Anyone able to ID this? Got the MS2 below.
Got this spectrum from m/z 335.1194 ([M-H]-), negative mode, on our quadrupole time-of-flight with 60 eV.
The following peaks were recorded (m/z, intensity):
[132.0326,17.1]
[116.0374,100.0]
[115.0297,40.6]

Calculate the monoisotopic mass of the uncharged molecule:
336.1256
Looking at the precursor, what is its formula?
C15H19N4O3S-
Identify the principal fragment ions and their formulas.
115.0297 C7H3N2-
Write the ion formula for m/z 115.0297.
C7H3N2-
If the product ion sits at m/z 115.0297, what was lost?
C8H16N2O3S
Molecular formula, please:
C15H20N4O3S
How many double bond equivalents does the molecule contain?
8
What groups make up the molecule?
lactam; sulfonamide; pyridine; piperazine
Any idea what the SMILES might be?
CC(C)CC1C(=O)NCCN1S(=O)(=O)c1c[nH]c2ncccc12
Compound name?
3-(2-methylpropyl)-4-{1H-pyrrolo[2,3-b]pyridine-3-sulfonyl}piperazin-2-one
